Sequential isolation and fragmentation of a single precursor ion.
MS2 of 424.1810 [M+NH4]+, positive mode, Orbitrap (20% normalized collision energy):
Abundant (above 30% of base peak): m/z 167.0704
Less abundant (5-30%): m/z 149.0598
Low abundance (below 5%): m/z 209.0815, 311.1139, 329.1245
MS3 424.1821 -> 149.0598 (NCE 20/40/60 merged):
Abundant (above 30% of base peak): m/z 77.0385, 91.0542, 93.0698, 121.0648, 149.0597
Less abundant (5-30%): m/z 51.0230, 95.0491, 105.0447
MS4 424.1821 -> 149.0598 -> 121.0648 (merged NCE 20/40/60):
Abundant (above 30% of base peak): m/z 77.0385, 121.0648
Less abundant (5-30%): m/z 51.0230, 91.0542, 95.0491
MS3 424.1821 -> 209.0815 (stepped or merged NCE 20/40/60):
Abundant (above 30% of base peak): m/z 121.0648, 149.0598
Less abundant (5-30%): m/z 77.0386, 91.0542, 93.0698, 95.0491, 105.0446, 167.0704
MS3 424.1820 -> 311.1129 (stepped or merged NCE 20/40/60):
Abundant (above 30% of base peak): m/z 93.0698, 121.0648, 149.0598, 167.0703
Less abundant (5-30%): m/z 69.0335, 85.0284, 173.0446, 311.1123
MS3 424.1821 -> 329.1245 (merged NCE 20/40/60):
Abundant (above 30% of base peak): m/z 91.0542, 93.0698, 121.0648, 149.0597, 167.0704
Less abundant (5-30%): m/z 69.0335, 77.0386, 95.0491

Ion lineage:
C17H30NO11+ -(C8H21NO9)-> C9H9O2+ -(CO)-> C8H9O+
C17H30NO11+ -(C6H17NO7)-> C11H13O4+
C17H30NO11+ -(C2H11NO4)-> C15H19O7+
C17H30NO11+ -(C2H9NO3)-> C15H21O8+
1. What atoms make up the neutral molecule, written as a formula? C17H26O11
2. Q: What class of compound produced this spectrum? Prenol lipids / Terpene glycosides
3. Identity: 8-O-Acetylharpagide
4. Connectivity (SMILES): CC(=O)OC1(C)CC(O)C2(O)C=COC(OC3OC(CO)C(O)C(O)C3O)C12
5. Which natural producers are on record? Ajuga decumbens, Ajuga reptans and 47 more
